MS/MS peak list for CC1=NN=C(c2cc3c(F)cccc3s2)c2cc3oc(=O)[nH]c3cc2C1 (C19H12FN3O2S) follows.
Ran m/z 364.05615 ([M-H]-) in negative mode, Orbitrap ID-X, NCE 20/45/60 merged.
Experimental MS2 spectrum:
# dominant (over 30%)
364.05409
# intermediate (5 to 30%)
41.99824 320.02872 321.03660 322.02049 349.03094
# minor (up to 5%)
151.00211 323.02811
